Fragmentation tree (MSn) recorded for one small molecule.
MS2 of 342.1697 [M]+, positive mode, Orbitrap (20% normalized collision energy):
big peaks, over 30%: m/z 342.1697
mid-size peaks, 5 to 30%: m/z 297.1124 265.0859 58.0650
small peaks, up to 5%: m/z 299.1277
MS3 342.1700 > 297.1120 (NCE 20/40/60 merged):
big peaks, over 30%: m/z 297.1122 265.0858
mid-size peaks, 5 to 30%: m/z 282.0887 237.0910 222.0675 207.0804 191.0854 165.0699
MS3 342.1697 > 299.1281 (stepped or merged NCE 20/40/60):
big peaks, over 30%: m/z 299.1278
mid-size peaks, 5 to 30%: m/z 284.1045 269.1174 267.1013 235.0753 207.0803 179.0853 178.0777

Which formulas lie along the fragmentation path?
C20H24NO4+ -(C2H7N)-> C18H17O4+
C20H24NO4+ -(C2H5N)-> C18H19O4+
1. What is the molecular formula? C20H24NO4+
2. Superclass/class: Aporphines
3. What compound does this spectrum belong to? Magnoflorine
4. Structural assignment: COc1ccc2c(c1O)-c1c(O)c(OC)cc3c1C(C2)[N+](C)(C)CC3
5. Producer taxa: Thalictrum minus, Phellodendron amurense, Zanthoxylum nitidum and others
